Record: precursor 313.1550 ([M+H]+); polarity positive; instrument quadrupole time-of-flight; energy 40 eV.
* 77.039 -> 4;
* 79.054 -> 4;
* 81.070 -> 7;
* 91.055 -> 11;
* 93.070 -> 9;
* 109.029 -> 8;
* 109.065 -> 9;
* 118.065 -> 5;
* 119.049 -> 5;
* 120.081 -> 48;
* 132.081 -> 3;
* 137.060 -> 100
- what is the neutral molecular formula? C18H20N2O3
- Main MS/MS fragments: 137.060 C8H9O2+, 120.081 C8H10N+, 91.055 C7H7+
- Structurally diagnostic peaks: 91.055 = benzyl/tropylium, 77.039 = phenyl
- Molecular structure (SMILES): CC(C)c1ccoc1C(=O)NCC(=O)N1Cc2ccccc2C1
